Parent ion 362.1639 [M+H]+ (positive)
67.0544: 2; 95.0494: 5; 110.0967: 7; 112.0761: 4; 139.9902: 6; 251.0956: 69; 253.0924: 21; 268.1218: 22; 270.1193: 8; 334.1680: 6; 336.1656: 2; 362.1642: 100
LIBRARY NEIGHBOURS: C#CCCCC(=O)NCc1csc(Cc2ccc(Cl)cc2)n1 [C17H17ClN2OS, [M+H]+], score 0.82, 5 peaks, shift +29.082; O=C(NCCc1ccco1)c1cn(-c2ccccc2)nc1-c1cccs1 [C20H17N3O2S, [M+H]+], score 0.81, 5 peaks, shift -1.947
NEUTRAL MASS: 361.1557
CANDIDATE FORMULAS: C17H29ClNO3P (-2.0 ppm), C19H24ClN3O2 (+2.5 ppm), C14H29F2NO3S2 (+2.6 ppm), C9H22ClF2N9O2 (+3.7 ppm), C20H19N5O2 (+7.6 ppm); 68 CHNOPSFCl formulas within 10 ppm
FORMULA: C19H24ClN3O2
PRECURSOR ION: C19H25ClN3O2+
GROUPS: amide, pyridine, aryl chloride
SMILES: O=C(NC1CCCCCN(C(=O)c2ccncc2Cl)C1)C1CC12CC2
INSTRUMENT: Bruker timsTOF Pro 2
COLLISION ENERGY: 20 eV
CCS: 186.8
